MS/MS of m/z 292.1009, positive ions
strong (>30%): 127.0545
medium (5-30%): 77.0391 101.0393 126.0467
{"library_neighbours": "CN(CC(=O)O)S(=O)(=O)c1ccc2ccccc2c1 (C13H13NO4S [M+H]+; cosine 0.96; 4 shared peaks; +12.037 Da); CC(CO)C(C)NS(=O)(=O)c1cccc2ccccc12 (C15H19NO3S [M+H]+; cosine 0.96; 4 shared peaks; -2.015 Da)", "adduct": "[M+H]+", "neutral_mass": "291.0929", "formula": "C15H17NO3S", "diagnostic_ions": "77.0391 = phenyl", "groups": "sulfonamide, benzene ring", "smiles": "O=S(=O)(NCC1CCCO1)c1ccc2ccccc2c1", "instrument": "Bruker timsTOF Pro 2", "collision_energy": "60 eV", "ccs": "165.1"}
